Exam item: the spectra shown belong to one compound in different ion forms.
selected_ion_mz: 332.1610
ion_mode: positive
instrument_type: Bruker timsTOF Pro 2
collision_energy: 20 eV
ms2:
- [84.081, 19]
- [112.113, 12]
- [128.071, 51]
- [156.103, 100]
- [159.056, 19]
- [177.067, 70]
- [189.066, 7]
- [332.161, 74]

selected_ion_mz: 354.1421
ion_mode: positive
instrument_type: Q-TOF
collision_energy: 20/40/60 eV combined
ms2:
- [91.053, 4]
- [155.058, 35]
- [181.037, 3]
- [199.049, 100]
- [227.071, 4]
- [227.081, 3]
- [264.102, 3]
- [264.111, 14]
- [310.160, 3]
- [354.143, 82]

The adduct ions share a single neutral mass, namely 331.1537 from 332.1610 as [M+H]+; 331.1529 from 354.1421 as [M+Na]+.
formula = C17H21N3O4
fragments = from the [M+H]+ precursor, 177.067 C9H9N2O2+; 159.056 C9H7N2O+; 156.103 C8H14NO2+; 128.071 C6H10NO2+; 84.081 C5H10N+
smiles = O(C(=O)c1cn2ccc(C)cc2n1)C1CCN(C(=O)OCC)CC1
